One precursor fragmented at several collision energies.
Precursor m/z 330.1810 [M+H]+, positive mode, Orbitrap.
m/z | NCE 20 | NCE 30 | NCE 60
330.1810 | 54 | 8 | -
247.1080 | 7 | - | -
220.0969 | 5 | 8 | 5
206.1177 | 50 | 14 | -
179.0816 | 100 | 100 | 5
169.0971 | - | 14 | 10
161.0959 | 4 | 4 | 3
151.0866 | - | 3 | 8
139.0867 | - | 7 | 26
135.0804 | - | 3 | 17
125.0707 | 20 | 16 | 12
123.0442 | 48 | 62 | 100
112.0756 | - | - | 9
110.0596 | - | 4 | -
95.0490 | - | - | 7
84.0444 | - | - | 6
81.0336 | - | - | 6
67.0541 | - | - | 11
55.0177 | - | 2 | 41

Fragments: 179.0816 C9H11N2O2+; 139.0867 C7H11N2O+; 135.0804 C9H11O+; 125.0707 C6H9N2O+; 67.0541 C5H7+; 55.0177 C3H3O+
Formula: C18H23N3O3
Smiles: COc1cccc(CCNC(=O)Cn2cnc(C(C)C)cc2=O)c1
